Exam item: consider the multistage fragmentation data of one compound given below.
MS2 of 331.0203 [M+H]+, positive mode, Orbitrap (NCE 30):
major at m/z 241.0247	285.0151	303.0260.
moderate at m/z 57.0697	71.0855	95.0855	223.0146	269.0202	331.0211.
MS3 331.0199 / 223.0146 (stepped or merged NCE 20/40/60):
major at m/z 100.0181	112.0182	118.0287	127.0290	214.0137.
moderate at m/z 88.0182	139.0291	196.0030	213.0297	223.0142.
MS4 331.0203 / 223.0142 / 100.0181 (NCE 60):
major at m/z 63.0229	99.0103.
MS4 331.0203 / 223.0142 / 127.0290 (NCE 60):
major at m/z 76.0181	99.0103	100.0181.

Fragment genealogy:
C14H7N2O8+, minus C2H4O5 gives C12H3N2O3+
- Elemental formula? C14H6N2O8
- Compound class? Quinolines and derivatives / Pyrroloquinolines
- Please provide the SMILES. O=C(O)c1cc(C(=O)O)c2c(n1)C(=O)C(=O)c1cc(C(=O)O)[nH]c1-2
- Identity: pyrroloquinoline quinone
- Which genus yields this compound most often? Theonella
